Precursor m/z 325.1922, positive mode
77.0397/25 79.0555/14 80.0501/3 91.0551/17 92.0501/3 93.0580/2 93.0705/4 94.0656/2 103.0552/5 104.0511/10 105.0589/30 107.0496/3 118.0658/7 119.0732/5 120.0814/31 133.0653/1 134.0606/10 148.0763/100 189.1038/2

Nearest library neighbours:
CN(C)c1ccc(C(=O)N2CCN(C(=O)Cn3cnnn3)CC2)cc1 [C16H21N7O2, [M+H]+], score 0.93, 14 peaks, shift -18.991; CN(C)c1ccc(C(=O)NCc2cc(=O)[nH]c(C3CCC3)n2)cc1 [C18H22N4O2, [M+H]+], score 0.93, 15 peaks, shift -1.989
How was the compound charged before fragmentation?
[M+H]+
Mass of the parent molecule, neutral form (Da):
324.1838
Possible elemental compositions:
C20H24N2O2 (+3.5 ppm), C17H25F5 (-8.4 ppm), C13H29FN4S2 (+9.7 ppm); 26 CHNOPSFCl formulas within 10 ppm
Which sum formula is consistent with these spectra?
C20H24N2O2
What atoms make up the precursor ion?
C20H25N2O2+
Molecular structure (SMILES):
O(c1ccccc1)C1CCN(C(=O)c2ccc(N(C)C)cc2)CC1
MS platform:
Bruker timsTOF Pro 2
Collision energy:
60 eV
Collision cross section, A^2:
184.8
